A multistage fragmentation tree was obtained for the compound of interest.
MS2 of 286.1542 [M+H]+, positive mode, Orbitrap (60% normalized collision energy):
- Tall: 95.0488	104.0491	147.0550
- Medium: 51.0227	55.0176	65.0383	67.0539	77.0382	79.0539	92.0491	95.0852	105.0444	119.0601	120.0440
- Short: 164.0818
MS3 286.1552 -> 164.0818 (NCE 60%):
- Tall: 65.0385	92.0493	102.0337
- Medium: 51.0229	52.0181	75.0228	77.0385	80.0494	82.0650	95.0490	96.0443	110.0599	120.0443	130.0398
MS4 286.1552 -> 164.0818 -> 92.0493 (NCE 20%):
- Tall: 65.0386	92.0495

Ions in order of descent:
C16H20N3O2+ -(C8H10O)-> C8H10N3O+ -(C2H4N2O)-> C6H6N+
1. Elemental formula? C16H19N3O2
2. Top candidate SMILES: Nc1noc2cc(CNC(=O)C3CC34CCCC4)ccc12
